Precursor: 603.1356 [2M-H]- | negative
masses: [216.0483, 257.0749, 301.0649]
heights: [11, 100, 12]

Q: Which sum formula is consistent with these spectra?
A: C15H14N2O3S
Q: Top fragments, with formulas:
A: 301.0649 C15H13N2O3S-
Q: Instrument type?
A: Bruker timsTOF Pro 2
Q: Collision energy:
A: 40 eV
Q: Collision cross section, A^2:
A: 245.5
